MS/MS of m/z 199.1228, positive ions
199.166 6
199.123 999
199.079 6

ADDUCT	[M+H]+
CANDIDATE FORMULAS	C13H14N2 (-0.9 ppm)
FORMULA	C13H14N2
INSTRUMENT	Orbitrap ID-X
COLLISION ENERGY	20% (normalized)
